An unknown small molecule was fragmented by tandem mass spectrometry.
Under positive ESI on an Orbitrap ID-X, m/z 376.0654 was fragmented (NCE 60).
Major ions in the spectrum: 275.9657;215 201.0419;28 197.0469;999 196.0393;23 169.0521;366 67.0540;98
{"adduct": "[M+H]+", "fragments": "275.9657 C12H7BrNO2+; 197.0469 C12H7NO2+; 169.0521 C11H7NO+; 67.0540 C5H7+", "formula": "C17H18BrN3O2", "smiles": "NC(CNC(=O)c1cccnc1Oc1ccc(Br)cc1)C1CC1"}
